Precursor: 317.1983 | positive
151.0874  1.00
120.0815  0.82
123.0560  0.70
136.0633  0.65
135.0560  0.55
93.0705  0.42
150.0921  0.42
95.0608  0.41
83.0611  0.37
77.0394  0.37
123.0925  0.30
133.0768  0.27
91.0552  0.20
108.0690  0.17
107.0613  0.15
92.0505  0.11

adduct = [M+H]+
neutral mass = 316.1899
candidate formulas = C15H29N2O3P (-1.8 ppm), C16H29ClN2O2 (-2.3 ppm), C17H24N4O2 (+3.5 ppm); 19 CHNOPSFCl formulas within 10 ppm
formula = C17H24N4O2
smiles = COc1c(C)cnc(CNC(=O)c2c(C)n[nH]c2C(C)C)c1C
name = N-[(4-methoxy-3,5-dimethylpyridin-2-yl)methyl]-3-methyl-5-(propan-2-yl)-1H-pyrazole-4-carboxamide
instrument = Bruker timsTOF Pro 2
collision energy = 60 eV
ccs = 181.2
